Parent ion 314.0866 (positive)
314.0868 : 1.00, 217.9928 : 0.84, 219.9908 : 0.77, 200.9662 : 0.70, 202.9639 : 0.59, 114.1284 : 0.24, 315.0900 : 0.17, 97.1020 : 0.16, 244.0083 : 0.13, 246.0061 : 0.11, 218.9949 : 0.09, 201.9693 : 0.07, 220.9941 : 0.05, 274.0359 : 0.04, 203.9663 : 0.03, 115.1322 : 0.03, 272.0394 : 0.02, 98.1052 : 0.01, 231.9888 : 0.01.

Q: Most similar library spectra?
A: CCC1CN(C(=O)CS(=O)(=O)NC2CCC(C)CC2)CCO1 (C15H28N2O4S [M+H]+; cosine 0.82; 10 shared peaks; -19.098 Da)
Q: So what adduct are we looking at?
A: [M+H-H2O]+
Q: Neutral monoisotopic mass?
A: 331.0895
Q: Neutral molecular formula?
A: C13H22BrN3O2
Q: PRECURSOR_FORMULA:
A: C13H21BrN3O+
Q: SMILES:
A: C(NC(=O)c1[nH]nc(CC)c1Br)(C(C)C)C(C)(C)O
Q: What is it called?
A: 4-bromo-3-ethyl-N-[(3S)-2-hydroxy-2,4-dimethylpentan-3-yl]-1H-pyrazole-5-carboxamide
Q: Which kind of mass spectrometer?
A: Bruker timsTOF Pro 2
Q: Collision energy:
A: 20 eV
Q: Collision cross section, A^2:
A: 162.4
